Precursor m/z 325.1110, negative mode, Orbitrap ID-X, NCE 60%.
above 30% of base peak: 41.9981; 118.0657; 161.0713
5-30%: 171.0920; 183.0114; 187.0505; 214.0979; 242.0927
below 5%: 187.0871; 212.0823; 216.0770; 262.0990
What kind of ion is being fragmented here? [M-H]-
Which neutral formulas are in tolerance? C8H17F2N8O2P (+0.8 ppm), C9H16F6N4O2 (+1.6 ppm), C14H16F2N4O3 (-2.4 ppm); 25 CHNOPSFCl formulas within 5 ppm
Elemental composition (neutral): C14H16F2N4O3
Ion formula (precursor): C14H15F2N4O3-
Major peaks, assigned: 214.0979 C12H12N3O-, 187.0505 C10H7N2O2-, 161.0713 C9H9N2O-, 118.0657 C8H8N-, 41.9981 CNO-
Hydrogen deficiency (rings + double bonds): 8
Annotation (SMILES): NC(CC(F)F)C(=O)Nc1ccc(C2CC(=O)NC(=O)N2)cc1
